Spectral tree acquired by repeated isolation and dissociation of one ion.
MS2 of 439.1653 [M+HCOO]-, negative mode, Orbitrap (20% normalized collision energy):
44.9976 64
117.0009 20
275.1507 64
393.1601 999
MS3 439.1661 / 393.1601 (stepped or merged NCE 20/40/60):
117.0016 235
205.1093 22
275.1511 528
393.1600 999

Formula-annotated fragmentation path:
C19H27N4O6S-, minus CH2O2 gives C18H25N4O4S-
Formula	C18H26N4O4S
Smiles	O=C(c1ccnc(NC(=O)C(C)C)c1)N1CCN(C2CCS(=O)(=O)C2)CC1
